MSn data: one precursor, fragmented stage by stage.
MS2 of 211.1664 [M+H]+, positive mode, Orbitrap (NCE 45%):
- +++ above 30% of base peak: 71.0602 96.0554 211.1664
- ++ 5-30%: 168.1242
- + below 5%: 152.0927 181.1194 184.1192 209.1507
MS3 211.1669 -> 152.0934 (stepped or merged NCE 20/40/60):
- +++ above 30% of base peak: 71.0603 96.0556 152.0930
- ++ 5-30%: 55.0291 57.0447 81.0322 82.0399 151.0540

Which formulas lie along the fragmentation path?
C9H19N6+ -(C3H9N)-> C6H10N5+
FORMULA	C9H18N6
CLASS	Organic nitrogen compounds > Organonitrogen compounds > Amines
SMILES	CN(C)c1nc(N(C)C)nc(N(C)C)n1
NAME	altretamine
